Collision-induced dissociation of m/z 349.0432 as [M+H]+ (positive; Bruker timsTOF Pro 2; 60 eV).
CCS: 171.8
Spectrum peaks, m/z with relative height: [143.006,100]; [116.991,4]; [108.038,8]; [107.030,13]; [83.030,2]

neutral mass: 348.0347
formula: C13H14ClFN2O4S
groups: amide, lactam, benzene ring, aryl fluoride, aryl chloride
smiles: CN(Cc1ccc(F)cc1Cl)C(=O)C1CS(=O)(=O)CC(=O)N1
